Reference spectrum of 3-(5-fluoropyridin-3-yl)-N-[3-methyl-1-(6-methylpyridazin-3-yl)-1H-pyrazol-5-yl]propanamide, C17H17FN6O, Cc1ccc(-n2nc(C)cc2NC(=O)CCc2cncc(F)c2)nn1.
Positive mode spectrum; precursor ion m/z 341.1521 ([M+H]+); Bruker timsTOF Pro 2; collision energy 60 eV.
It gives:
mz,intensity,formula
124.0562,100,C7H7FN+
109.0640,83,
190.1093,72,
80.0499,39,C5H6N+
122.0718,37,C6H8N3+
81.0579,29,
173.0826,28,C9H9N4+
95.0607,27,C5H7N2+
146.0719,25,
96.0249,23,C5H3FN+
93.0453,20,C5H5N2+
149.0832,18,
104.0500,17,C7H6N+
81.0453,17,C4H5N2+
98.0403,14,C5H5FN+
147.0797,13,
110.0406,13,C6H5FN+
82.0529,13,C4H6N2+
77.0390,13,C6H5+
97.0638,9,
